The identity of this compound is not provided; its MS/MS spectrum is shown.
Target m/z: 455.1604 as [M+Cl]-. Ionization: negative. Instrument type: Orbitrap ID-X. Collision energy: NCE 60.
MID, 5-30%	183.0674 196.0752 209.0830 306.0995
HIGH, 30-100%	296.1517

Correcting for [M+Cl]-, the parent compound comes out at 455.1604 - 34.9694 = 420.1910 Da.
74 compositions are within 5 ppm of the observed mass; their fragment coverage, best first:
C22H24N6O3 0.0 ppm, 100%
C18H29FN2O8 +0.5 ppm, 100%
C20H26F2N6S +0.5 ppm, 100%
Tied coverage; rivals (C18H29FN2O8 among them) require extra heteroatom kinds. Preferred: C22H24N6O3, 0.0 ppm, RDBE 14.
Explained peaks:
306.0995 C16H12N5O2-, loss of C6H12ClNO
296.1517 C16H18N5O-, loss of C6H6ClNO2
209.0830 C12H9N4-, loss of C10H15ClN2O3
183.0674 C10H7N4-, loss of C12H17ClN2O3
Fragment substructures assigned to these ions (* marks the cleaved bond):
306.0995 *n1c(N)c(C(=O)NCc2ccco2)c2nc3ccccc3nc21
296.1517 *c1c(N)n(CCN2CCOCC2)c2nc3ccccc3nc12
209.0830 *CCn1c(N)c(*)c2nc3ccccc3nc21
183.0674 *c1c(N)n(*)c2nc3ccccc3nc12
The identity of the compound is Nc1c(C(=O)NCc2ccco2)c2nc3ccccc3nc2n1CCN1CCOCC1, formula C22H24N6O3.
